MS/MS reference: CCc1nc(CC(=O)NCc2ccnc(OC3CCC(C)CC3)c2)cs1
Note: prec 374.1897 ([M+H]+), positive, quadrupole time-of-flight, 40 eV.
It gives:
126.0380 100
125.0715 61
154.0329 52
278.0972 18
108.0452 13
260.0866 13
80.0499 6
232.0908 3
70.9956 2
